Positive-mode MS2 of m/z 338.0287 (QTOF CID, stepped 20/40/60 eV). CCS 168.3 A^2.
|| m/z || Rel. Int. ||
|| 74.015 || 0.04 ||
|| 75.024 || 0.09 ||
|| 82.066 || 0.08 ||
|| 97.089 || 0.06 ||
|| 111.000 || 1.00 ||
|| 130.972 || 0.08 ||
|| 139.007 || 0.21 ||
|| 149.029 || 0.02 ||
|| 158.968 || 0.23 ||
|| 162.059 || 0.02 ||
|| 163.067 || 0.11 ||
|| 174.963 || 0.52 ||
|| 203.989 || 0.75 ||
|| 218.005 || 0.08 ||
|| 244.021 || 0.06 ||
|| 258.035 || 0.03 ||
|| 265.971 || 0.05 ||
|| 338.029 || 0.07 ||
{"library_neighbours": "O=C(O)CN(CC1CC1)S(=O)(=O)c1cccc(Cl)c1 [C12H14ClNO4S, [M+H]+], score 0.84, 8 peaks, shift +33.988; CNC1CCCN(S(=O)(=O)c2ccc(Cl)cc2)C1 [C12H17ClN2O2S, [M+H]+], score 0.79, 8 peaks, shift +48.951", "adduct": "[M+H]+", "formula": "C12H16ClNO4S2", "smiles": "CC1(C)CS(=O)(=O)CCN1S(=O)(=O)c1ccccc1Cl"}
